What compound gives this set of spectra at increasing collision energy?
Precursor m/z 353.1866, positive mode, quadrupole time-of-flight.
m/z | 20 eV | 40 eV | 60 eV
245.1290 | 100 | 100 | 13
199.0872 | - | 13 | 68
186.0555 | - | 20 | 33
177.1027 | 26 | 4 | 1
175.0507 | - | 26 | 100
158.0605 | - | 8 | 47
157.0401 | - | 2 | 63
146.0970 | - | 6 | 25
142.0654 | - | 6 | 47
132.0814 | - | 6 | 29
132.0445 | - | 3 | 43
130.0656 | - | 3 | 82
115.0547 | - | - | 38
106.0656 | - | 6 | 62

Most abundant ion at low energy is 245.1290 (C14H17N2O2+); at high energy it is 175.0507 (C9H7N2O2+).
adduct	[M+H]+
formula	C21H24N2O3
smiles	Cc1ccc(OCCCC(=O)N2CCCc3c(C(N)=O)cccc32)cc1
